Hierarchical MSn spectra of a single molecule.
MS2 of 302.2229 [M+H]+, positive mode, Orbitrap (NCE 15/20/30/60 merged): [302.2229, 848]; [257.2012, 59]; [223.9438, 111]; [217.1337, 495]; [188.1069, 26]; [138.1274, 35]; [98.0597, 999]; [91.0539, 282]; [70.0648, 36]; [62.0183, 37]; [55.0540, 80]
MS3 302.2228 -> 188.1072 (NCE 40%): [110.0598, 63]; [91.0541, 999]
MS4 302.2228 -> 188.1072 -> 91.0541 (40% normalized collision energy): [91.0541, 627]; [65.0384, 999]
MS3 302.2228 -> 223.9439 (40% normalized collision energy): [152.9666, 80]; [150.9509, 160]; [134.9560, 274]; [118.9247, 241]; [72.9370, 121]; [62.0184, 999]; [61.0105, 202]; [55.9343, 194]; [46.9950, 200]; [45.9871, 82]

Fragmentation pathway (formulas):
C18H28N3O+ -(C6H14N2)-> C12H14NO+ -(C5H7NO)-> C7H7+
formula: C18H27N3O
smiles: NC(=O)C1(N2CCCCC2)CCN(Cc2ccccc2)CC1
